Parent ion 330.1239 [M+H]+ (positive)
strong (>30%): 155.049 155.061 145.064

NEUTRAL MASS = 329.1164
FORMULA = C20H15N3O2
FRAGMENTS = 155.049 C11H7O+
SMILES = O=C(NCc1n[nH]c(=O)c2ccccc12)c1ccc2ccccc2c1
INSTRUMENT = Orbitrap ID-X
COLLISION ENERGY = NCE 60%
